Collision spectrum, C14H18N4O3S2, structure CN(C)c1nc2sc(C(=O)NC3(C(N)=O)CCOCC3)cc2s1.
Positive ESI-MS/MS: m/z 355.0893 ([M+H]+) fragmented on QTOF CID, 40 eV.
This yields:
312.0651 15
310.0686 100 C13H16N3O2S2+
292.0580 14 C13H14N3OS2+
282.0523 9
280.0581 79 C12H14N3OS2+
212.9992 5
211.0001 25 C8H7N2OS2+
196.9847 10 C7H5N2OS2+
CCS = 188.6
